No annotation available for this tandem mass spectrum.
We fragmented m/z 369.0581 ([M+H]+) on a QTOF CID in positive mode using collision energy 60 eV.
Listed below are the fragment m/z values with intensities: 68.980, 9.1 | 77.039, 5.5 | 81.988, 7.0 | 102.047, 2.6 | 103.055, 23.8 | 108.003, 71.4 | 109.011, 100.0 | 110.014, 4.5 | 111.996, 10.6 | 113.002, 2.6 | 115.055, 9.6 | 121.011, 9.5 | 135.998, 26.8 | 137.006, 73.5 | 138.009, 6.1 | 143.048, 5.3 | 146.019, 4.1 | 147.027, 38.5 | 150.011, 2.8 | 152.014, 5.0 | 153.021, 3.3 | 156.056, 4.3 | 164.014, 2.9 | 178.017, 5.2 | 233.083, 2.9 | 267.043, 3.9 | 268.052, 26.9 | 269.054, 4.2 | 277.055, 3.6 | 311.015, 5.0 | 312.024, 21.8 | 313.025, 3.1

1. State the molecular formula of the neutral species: C18H13ClN4OS
2. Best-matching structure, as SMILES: C#CCSc1cccc(C(=O)Nc2ccn(-c3ncccc3Cl)n2)c1
3. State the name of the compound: N-[1-(3-chloropyridin-2-yl)-1H-pyrazol-3-yl]-3-(prop-2-yn-1-ylsulfanyl)benzamide
